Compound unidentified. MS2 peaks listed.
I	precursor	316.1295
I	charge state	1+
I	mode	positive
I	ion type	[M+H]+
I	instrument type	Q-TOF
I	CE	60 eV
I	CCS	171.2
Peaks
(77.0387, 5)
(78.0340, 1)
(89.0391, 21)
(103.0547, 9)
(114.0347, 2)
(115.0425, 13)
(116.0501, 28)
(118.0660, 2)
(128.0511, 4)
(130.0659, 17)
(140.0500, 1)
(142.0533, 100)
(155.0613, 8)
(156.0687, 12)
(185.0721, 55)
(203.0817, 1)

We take [M+H]+, so the intact neutral weighs 316.1295 - 1.0073 = 315.1222 Da.
43 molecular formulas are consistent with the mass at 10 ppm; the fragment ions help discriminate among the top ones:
C16H17N3O4 +1.0 ppm, 98%
C10H18N7O3P +4.3 ppm, 95%
C9H14FN9O3 +5.9 ppm, 100%
C14H14FN7O -6.9 ppm, 100%
Coverage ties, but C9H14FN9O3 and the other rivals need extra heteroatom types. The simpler C16H17N3O4 is right (+1.0 ppm; RDBE 10).
Explained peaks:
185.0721 C11H9N2O+, loss of C5H9NO3
156.0687 C10H8N2+, loss of C6H10NO4
155.0613 C10H7N2+, loss of C6H11NO4
142.0533 C9H6N2+, loss of C7H12NO4
128.0511 C9H6N+, loss of C7H12N2O4
77.0387 C6H5+, loss of C10H13N3O4; phenyl
Cleavage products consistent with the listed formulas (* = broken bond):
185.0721 *C(=O)c1cc(C)n(-c2ccccc2)n1
156.0687 *c1cc(C)n(-c2ccccc2)n1
155.0613 *c1cc(C)n(-c2ccccc2)n1
142.0533 *c1cc(*)n(-c2ccccc2)n1
Structure: Cc1cc(C(=O)N2CCOC(C(=O)O)C2)nn1-c1ccccc1 (C16H17N3O4).
